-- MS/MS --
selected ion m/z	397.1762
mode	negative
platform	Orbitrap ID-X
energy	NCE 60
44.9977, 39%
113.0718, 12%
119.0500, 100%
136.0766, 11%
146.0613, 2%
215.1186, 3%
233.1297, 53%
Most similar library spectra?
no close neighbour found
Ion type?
[M+HCOO]-
Monoisotopic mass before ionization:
352.1787
Candidate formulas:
C16H24F4N2O2 (+1.7 ppm), C21H24N2O3 (-2.0 ppm), C13H26ClFN6O2 (-2.8 ppm), C14H29N2O6P (+4.8 ppm); 25 CHNOPSFCl formulas within 5 ppm
From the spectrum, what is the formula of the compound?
C21H24N2O3
Product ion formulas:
233.1297 C13H17N2O2-; 119.0500 C8H7O-; 113.0718 C5H9N2O-
Determine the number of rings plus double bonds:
11
Functional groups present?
amide, phenol, benzene ring, pyrrolidine
Suggested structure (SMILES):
CC(NC(=O)C1CCCN1C(=O)Cc1ccccc1)c1cccc(O)c1
